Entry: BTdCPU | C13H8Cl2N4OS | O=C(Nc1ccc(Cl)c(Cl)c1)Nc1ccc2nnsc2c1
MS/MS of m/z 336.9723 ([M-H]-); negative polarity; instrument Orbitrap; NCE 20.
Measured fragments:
        MZ        int Annotation
================================
  122.0070        3.2
  150.0132      100.0   C6H4N3S-
  159.9727        5.2  C6H4Cl2N-
